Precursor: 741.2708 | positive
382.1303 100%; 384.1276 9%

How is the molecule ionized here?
[2M+Na]+
Uncharged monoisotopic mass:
359.1401
Molecular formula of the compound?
C19H22ClN3O2
Instrument:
Bruker timsTOF Pro 2
CE:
40 eV
Collision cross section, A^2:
272.8
